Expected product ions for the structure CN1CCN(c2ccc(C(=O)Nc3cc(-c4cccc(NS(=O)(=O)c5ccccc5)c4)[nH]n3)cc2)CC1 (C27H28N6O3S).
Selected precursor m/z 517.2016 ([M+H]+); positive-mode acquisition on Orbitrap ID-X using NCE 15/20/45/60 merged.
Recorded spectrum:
Big peaks (> 30 %): 203.118
Mid-size peaks (5–30 %): 58.065 105.033 120.081 146.060 177.139 517.201
Small peaks (≤ 5 %): 70.065 175.123 200.070
